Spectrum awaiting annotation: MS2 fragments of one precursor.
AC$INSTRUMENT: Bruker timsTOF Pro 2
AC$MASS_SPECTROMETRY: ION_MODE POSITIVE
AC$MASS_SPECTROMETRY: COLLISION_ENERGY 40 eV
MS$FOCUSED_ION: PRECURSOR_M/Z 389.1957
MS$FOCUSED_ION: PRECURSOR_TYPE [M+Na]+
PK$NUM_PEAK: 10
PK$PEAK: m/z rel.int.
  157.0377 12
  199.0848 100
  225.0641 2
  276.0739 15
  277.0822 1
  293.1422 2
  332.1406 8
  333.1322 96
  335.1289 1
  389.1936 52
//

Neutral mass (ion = [M+Na]+): 389.1957 - 22.9892 = 366.2065 Da.
Only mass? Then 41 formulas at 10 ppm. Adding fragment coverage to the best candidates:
C15H32Cl2N6 -0.2 ppm, 95%
C19H31N2O3P -2.0 ppm, 96%
C21H26N4O2 +2.5 ppm, 96%
C20H31ClN2O2 -2.5 ppm, 95%
C16H27ClN8 +4.8 ppm, 95%
C21H26N4O2 and C19H31N2O3P tie on the fragments. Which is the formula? C21H26N4O2 (+2.5 ppm, RDBE 11).
Reading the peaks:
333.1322 C17H18N4NaO2+, loss of butene (C4H8)
332.1406 C20H18N3O2+, loss of CH8NNa
276.0739 C14H11N3NaO2+, loss of C7H15N
199.0848 C10H12N2NaO+, loss of C11H14N2O
157.0377 C7H6N2NaO+, loss of C14H20N2O
Putative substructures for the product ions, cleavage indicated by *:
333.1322 *n1nc(C(=O)Nc2ccccc2C(=O)NC2CC2)cc1C1CC1
276.0739 *C(=O)c1ccccc1NC(=O)c1cc(C2CC2)n(*)n1
199.0848 *Nc1ccccc1C(=O)NC1CC1
Identified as 1-tert-butyl-5-cyclopropyl-N-[2-(cyclopropylcarbamoyl)phenyl]-1H-pyrazole-3-carboxamide (C21H26N4O2); SMILES: CC(C)(C)n1nc(C(=O)Nc2ccccc2C(=O)NC2CC2)cc1C1CC1
